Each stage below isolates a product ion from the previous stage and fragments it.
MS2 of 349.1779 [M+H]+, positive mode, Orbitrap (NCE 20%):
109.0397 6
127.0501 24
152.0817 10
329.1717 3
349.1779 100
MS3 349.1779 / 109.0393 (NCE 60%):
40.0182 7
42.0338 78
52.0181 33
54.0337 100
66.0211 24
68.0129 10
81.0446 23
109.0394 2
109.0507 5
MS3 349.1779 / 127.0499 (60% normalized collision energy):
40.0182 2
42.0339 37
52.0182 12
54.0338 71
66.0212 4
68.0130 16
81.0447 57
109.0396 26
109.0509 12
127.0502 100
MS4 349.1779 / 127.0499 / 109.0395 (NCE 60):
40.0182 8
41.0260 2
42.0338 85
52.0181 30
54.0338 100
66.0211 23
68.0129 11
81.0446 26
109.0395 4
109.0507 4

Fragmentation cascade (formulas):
C16H22FN6O2+, minus C11H17FN4O gives C5H5N2O+
Question: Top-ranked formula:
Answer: C16H21FN6O2
Question: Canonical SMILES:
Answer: CC(C)c1nc(N2CCN(C(=O)c3cn(C)cn3)CC2)[nH]c(=O)c1F
